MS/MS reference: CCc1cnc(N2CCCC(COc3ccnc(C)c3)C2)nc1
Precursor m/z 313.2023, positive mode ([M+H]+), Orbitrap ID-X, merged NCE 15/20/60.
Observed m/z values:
above 30% of base peak	150.1022 [C8H12N3+] 204.1495 [C12H18N3+]
5-30%	136.0865 [C7H10N3+]
below 5%	176.1180 [C10H14N3+] 313.2028 [C18H25N4O+]
